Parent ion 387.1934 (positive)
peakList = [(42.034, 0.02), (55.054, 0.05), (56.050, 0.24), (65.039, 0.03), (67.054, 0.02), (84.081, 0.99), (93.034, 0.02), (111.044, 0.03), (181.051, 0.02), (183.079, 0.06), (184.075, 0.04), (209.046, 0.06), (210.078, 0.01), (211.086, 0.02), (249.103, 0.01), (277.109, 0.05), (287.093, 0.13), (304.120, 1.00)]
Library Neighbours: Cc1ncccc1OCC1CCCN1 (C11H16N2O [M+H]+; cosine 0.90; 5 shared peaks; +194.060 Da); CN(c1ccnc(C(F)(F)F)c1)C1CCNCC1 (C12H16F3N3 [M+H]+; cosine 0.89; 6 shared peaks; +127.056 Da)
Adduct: [M+H]+
Neutral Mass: 386.1855
Formula: C22H22N6O
Precursor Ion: C22H23N6O+
Fragments: 304.120 C17H14N5O+; 84.081 C5H10N+; 56.050 C3H6N+
Diagnostic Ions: 84.081 = tetrahydropyridinium (piperidine type)
Class: Benzene and substituted derivatives / Diphenylethers
Name: Btk inhibitor 1
Smiles: O(c1ccccc1)c1ccc(-c2nn(C3CCCNC3)c3ncnc(N)c23)cc1
Instrument: Orbitrap ID-X
Collision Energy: NCE 60%
